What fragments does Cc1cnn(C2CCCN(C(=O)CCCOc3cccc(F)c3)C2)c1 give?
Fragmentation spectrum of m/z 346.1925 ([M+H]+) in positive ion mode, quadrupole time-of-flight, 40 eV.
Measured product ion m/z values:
# weak [0-5%]
110.0602; 166.1343
# medium [5-30%]
69.0340; 152.1076; 234.1609
# strong [30-100%]
84.0813
CCS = 172.2
